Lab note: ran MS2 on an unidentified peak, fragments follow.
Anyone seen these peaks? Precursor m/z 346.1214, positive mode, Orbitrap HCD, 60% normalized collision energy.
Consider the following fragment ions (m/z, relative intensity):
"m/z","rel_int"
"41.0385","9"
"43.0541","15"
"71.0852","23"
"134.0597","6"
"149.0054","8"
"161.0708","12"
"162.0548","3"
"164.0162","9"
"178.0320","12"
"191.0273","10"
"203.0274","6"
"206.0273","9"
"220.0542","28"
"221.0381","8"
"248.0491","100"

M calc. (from [M+H]+): 346.1214 - 1.0073 = 345.1141 Da
Exam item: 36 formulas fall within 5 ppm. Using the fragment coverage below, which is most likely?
C11H20N7O2PS +1.3 ppm, 100%
C17H19N3O3S -1.7 ppm, 100%
C10H16FN9O2S +2.8 ppm, 100%
C10H19N9OS2 -3.7 ppm, 96%
Rather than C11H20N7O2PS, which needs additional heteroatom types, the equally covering C17H19N3O3S is selected (-1.7 ppm, RDBE 10).
Working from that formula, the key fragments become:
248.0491 C11H10N3O2S+, loss of C6H10O
220.0542 C10H10N3OS+, loss of C7H10O2
178.0320 C9H8NOS+, loss of C8H12N2O2
71.0852 C5H11+, loss of C12H9N3O3S
43.0541 C3H7+, loss of C14H13N3O3S
Putative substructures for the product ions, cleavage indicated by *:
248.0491 *Nc1nc(-c2ccc3c(c2)NC(=O)CO3)cs1
71.0852 *C(CC)CC
With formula C17H19N3O3S, the structure that explains the spectrum is CCC(CC)C(=O)Nc1nc(-c2ccc3c(c2)NC(=O)CO3)cs1.
